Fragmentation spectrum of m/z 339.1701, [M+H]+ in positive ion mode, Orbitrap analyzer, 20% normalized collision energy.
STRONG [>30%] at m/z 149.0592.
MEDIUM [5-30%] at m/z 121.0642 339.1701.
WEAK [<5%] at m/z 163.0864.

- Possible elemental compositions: C12H23F5N2O3 (-0.2 ppm), C20H22N2O3 (-0.6 ppm), C8H22F4N8S (+1.2 ppm), C17H23FN2O4 (-4.0 ppm); 21 CHNOPSFCl formulas within 5 ppm
- Neutral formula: C20H22N2O3
- SMILES: CCOc1ccccc1C(=O)Nc1cccc(NC(=O)C2CC2)c1C
